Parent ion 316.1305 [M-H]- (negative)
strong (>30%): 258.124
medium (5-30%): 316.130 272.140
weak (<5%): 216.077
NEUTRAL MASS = 317.1376
FORMULA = C16H19N3O4
SMILES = Cc1cc(NC(=O)c2cccc(OCC(=O)O)c2)nn1C(C)C
INSTRUMENT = Bruker timsTOF Pro 2
COLLISION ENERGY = 20 eV
CCS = 170.3
